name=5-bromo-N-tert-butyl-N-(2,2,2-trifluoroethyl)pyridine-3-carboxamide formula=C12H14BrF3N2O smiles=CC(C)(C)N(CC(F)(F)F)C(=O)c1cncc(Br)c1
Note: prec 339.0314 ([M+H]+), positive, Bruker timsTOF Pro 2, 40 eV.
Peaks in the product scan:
**BIG PEAKS** 282.9692
**MID-SIZE PEAKS** 155.9447, 157.9601, 183.9396, 185.9552, 196.9713, 262.9628
**SMALL PEAKS** 78.0346, 79.0417, 156.9524, 211.9581, 212.9660, 242.9572
CCS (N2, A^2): 166.0
